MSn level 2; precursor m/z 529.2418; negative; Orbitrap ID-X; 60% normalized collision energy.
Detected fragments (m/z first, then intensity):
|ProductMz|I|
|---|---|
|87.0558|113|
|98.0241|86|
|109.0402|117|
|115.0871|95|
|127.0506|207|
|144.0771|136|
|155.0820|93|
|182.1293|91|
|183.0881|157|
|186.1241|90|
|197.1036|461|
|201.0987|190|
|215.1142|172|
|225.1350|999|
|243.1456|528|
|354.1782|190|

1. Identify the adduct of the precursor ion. [M+HCOO]-
2. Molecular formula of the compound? C24H32N6O5
3. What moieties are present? lactam, benzene ring, indole
4. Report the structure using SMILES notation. CC1NC(=O)C(Cc2c[nH]c3ccccc23)NC(=O)C(C)NC(=O)C(C(C)C)NC(=O)CNC1=O
5. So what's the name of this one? Segetalin b
6. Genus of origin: Gypsophila
